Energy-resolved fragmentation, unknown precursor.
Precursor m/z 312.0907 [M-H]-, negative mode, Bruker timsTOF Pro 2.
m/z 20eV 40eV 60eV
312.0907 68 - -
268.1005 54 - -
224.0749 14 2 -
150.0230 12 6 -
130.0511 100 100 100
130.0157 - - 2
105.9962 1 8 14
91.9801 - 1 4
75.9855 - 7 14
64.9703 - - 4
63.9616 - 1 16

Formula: C14H19NO5S
Name: 4-[(2,6-dimethylphenyl)methanesulfonyl]morpholine-2-carboxylic acid
Smiles: Cc1cccc(C)c1CS(=O)(=O)N1CCOC(C(=O)O)C1
